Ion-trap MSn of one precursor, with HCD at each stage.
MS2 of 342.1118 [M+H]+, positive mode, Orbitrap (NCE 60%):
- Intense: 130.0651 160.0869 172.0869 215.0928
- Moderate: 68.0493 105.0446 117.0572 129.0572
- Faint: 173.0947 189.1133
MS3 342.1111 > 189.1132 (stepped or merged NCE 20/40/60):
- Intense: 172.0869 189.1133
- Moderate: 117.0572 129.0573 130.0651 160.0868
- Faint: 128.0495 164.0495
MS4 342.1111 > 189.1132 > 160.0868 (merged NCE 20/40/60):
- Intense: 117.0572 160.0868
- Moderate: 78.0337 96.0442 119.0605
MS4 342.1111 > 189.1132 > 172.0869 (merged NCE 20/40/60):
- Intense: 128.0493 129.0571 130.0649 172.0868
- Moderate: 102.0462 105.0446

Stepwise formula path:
C17H17ClN5O+ -(C7H4ClNO)-> C10H13N4+ -(CH3N)-> C9H10N3+
C17H17ClN5O+ -(C7H4ClNO)-> C10H13N4+ -(H3N)-> C10H10N3+
Elemental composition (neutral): C17H16ClN5O. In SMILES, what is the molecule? n1ccccc1-c1cc(CNC(=O)Nc2ccccc2Cl)n(C)n1.
